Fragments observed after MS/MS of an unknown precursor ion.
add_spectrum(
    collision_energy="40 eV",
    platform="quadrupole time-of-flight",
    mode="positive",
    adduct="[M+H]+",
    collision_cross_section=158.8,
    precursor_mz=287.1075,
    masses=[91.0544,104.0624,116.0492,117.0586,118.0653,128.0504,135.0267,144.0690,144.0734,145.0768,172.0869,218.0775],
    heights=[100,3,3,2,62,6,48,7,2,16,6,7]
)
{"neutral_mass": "286.1001", "precursor_ion": "C13H15N6S+", "fragments": "172.0869 C10H10N3+; 118.0653 C8H8N+; 91.0544 C7H7+", "diagnostic_ions": "91.0544 = benzyl/tropylium", "formula": "C13H14N6S", "rdbe": "10", "groups": "aniline nitrogen, benzene ring", "smiles": "Cc1nsc(NCc2ccc(Cn3cncn3)cc2)n1", "name": "3-methyl-N-({4-[(1H-1,2,4-triazol-1-yl)methyl]phenyl}methyl)-1,2,4-thiadiazol-5-amine"}
